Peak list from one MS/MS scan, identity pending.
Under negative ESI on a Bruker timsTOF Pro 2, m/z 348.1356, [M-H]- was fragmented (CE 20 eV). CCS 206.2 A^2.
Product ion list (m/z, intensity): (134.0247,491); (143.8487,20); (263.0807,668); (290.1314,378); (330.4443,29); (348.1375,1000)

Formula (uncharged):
C20H19N3O3
Give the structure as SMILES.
CCNC(=O)COc1cccc(NC(=O)c2ccc3ncccc3c2)c1
